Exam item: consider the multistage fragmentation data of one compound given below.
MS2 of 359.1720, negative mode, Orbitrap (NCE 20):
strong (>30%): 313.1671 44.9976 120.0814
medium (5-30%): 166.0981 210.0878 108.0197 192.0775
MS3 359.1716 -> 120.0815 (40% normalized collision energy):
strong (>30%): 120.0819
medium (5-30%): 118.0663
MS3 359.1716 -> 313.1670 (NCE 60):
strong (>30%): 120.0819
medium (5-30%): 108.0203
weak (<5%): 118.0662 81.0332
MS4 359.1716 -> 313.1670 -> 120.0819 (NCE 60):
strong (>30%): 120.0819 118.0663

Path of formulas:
C18H23N4O4- -(C10H13N3O4)-> C8H10N-
C18H23N4O4- -(CH2O2)-> C17H21N4O2- -(C9H11N3O2)-> C8H10N-
Selected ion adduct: [M+HCOO]-
Which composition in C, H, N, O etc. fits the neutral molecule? C17H22N4O2
Resolved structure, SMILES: Cc1ccc(NC(=O)Nc2cnn(C3CCOCC3)c2)cc1C
